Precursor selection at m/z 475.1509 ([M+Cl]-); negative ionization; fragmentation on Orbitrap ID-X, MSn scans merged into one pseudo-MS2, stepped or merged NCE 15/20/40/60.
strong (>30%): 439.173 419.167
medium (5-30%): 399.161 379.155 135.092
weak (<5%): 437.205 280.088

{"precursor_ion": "C24H23ClF3N4O-", "fragments": "439.173 C24H22F3N4O-, 419.167 C24H21F2N4O-, 399.161 C24H20FN4O-, 379.155 C24H19N4O-, 135.092 C8H11N2-", "formula": "C24H23F3N4O", "groups": "amide; benzene ring; pyridine; pyrrolidine; aryl fluoride", "name": "Nav1.1 activator 1", "smiles": "CC(C)c1ccc(NC(=O)c2c(-c3cc(F)ccc3F)ccnc2N2CCC(F)C2)cn1"}
